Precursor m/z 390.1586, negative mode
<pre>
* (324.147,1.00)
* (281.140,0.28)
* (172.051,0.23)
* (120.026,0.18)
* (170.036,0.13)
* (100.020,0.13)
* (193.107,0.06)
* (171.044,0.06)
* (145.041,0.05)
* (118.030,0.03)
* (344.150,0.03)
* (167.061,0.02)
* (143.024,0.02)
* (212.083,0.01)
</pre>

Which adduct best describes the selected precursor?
[M+HCOO]-
Formula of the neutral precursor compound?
C17H20FN5O2
What's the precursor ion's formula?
C18H21FN5O4-
Can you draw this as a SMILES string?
O=C(NCCCc1nc(C(C)C)no1)NCc1ccc(C#N)cc1F
MS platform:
Bruker timsTOF Pro 2
Energy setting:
20/40/60 eV combined
CCS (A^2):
199.9
